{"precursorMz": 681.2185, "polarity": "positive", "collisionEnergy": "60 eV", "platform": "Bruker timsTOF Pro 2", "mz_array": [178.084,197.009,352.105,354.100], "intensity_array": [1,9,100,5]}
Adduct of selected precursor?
[2M+Na]+
Exact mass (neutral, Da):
329.1142
Neutral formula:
C14H20ClN3O4
Write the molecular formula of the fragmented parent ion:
C28H40Cl2N6NaO8+
Which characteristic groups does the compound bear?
carboxylic acid; amide; pyrazole; aryl chloride
Predicted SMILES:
Cc1c(Cl)c(C(=O)NCC(C(=O)O)C2CCOCC2)nn1C
Compound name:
3-[(4-chloro-1,5-dimethyl-1H-pyrazol-3-yl)formamido]-2-(oxan-4-yl)propanoic acid
